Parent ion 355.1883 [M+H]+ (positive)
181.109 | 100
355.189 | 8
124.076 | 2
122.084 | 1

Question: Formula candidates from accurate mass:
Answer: C18H22N6O2 (+1.7 ppm), C17H32ClFO2S (+4.1 ppm), C11H27FN8S2 (+7.4 ppm); 52 CHNOPSFCl formulas within 10 ppm
Question: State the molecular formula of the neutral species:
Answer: C18H22N6O2
Question: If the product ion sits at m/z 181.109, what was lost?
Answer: C10H10N2O
Question: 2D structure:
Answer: COC1CN(Cc2nc(CCc3ccccc3)no2)CC1c1c[nH]nn1
Question: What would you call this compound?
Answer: 5-{[(3S,4S)-3-methoxy-4-(1H-1,2,3-triazol-4-yl)pyrrolidin-1-yl]methyl}-3-(2-phenylethyl)-1,2,4-oxadiazole
Question: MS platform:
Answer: Bruker timsTOF Pro 2
Question: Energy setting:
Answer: 20 eV
Question: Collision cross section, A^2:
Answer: 180.3
